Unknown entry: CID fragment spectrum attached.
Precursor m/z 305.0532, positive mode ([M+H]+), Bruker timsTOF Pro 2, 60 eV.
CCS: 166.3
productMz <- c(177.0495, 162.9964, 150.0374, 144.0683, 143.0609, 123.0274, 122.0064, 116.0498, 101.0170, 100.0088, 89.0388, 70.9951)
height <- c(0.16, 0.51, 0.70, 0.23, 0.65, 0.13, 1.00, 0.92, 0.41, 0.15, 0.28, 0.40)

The [M+H]+ assignment implies a neutral mass of 305.0532 - 1.0073 = 304.0459 Da.
Exam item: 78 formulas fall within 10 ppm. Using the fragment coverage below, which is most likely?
C10H13FN4O2S2 -1.6 ppm, 100%
C13H12N4OS2 +2.2 ppm, 100%
C8H7F3N8S -2.4 ppm, 100%
Equally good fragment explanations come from C13H12N4OS2 and C8H7F3N8S. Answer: C13H12N4OS2, with +2.2 ppm error and RDBE 10.
Subformula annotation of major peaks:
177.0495 C9H9N2S+, loss of C4H4N2OS
162.9964 C7H3N2OS+, loss of C6H10N2S
150.0374 C8H8NS+, loss of C5H5N3OS
122.0064 C6H4NS+, loss of C7H9N3OS
101.0170 C3H5N2S+, loss of C10H8N2OS
These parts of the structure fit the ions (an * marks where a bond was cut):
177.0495 *Nc1sc2c(c1C#N)CCCC2
150.0374 *Nc1sc2c(c1*)CCCC2
101.0170 *c1snnc1C
Which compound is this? N-(3-cyano-4,5,6,7-tetrahydro-1-benzothiophen-2-yl)-4-methyl-1,2,3-thiadiazole-5-carboxamide, C13H12N4OS2, SMILES Cc1nnsc1C(=O)Nc1sc2c(c1C#N)CCCC2.
